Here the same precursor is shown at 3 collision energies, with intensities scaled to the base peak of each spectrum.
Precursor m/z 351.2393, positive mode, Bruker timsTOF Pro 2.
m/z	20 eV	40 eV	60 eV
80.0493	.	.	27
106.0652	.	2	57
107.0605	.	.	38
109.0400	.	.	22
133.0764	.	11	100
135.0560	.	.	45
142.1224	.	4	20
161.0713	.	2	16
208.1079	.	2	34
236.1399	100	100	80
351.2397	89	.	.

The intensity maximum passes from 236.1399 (C12H18N3O2+) at low energy to 133.0764 (C8H9N2+) at high energy.
Q: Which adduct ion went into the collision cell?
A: [M+H]+
Q: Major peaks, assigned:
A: 236.1399 C12H18N3O2+, 208.1079 C10H14N3O2+, 161.0713 C9H9N2O+, 142.1224 C8H16NO+, 135.0560 C7H7N2O+, 133.0764 C8H9N2+, 109.0400 C5H5N2O+, 107.0605 C6H7N2+
Q: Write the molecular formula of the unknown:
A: C18H30N4O3
Q: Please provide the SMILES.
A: CC1CN(CCN(C)C(=O)c2c[nH]nc2C2CCOCC2)CC(C)O1
